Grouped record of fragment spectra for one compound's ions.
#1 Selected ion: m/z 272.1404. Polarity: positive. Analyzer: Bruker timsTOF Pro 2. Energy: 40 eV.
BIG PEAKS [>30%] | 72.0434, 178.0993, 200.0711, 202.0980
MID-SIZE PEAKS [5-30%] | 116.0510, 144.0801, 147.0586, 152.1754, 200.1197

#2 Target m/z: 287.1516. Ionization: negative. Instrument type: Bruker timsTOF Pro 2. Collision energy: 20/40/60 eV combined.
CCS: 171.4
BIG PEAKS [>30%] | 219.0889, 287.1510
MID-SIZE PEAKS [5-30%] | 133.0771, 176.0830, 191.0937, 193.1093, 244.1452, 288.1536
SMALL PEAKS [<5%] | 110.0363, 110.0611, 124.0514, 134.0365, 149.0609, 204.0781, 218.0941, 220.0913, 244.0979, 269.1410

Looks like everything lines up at 288.1597 from 272.1404 as [M+H-NH3]+, 288.1589 from 287.1516 as [M-H]- neutral.
Empirical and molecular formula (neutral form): C15H20N4O2
MS2 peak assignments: from the [M-H]- precursor, 244.1452 C14H18N3O-, 219.0889 C10H11N4O2-, 193.1093 C9H13N4O-, 191.0937 C9H11N4O-, 176.0830 C9H10N3O-
Best-matching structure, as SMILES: O=C(C#CC(C)C)N1CCCCC1c1[nH]ncc1C(N)=O
